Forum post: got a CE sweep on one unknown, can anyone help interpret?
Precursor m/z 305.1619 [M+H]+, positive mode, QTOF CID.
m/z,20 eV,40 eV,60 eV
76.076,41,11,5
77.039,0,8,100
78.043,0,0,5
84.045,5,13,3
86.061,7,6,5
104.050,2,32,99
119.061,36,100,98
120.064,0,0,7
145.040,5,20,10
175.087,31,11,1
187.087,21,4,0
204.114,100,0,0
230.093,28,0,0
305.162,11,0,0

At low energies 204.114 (C11H14N3O+) dominates the spectrum; 77.039 (C6H5+) does so at high energies.
Annotate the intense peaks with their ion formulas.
230.093 C12H12N3O2+, 204.114 C11H14N3O+, 187.087 C11H11N2O+, 175.087 C10H11N2O+, 145.040 C8H5N2O+, 119.061 C7H7N2+, 84.045 C4H6NO+, 77.039 C6H5+
Formula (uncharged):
C15H20N4O3
Identify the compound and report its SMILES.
CC(O)CNC(=O)NCC(C)c1nc(-c2ccccc2)no1
